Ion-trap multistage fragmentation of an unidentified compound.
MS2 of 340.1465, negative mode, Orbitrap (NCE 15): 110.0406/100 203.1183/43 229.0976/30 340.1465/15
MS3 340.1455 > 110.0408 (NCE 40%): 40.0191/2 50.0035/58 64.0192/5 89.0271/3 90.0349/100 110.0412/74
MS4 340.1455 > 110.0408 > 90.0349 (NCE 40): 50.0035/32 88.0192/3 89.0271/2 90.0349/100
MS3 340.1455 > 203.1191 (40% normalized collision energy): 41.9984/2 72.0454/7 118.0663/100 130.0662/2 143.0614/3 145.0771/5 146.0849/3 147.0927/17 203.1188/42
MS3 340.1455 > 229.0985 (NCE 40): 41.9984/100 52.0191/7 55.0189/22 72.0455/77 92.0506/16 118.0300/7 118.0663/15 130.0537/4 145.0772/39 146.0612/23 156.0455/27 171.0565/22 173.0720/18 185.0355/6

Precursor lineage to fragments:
C19H19FN3O2- -(C13H14N2O2)-> C6H5FN- -(FH)-> C6H4N-
C19H19FN3O2- -(C7H4FNO)-> C12H15N2O-
C19H19FN3O2- -(C6H6FN)-> C13H13N2O2-
Question: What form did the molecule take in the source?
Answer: [M-H]-
Question: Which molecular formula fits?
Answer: C19H20FN3O2
Question: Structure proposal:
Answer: CCC(=O)N1CCc2ccc(NC(=O)Nc3ccccc3F)cc2C1
